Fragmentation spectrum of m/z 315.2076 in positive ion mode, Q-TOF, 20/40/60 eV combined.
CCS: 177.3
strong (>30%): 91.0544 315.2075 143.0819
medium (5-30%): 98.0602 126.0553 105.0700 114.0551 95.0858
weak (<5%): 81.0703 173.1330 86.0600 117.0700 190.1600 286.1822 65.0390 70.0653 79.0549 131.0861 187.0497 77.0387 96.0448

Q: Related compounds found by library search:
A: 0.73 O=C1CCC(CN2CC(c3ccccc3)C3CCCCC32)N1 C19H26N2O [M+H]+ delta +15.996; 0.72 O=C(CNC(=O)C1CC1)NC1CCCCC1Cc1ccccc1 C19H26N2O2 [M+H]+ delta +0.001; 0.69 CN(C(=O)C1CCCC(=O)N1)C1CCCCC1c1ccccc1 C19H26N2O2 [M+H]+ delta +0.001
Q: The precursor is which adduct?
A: [M+H]+
Q: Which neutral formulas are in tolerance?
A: C14H29F3N2S (-0.1 ppm), C16H27FN2O3 (-0.8 ppm), C17H31O3P (-2.4 ppm), C19H26N2O2 (+2.8 ppm); 19 CHNOPSFCl formulas within 10 ppm
Q: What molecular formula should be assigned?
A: C19H26N2O2
Q: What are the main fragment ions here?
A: 143.0819 C6H11N2O2+, 126.0553 C6H8NO2+, 105.0700 C8H9+, 98.0602 C5H8NO+, 91.0544 C7H7+
Q: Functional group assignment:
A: amide; lactam; benzene ring
Q: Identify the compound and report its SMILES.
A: C(c1ccccc1)C1CCCCC1NC(=O)C1CCC(=O)NC1
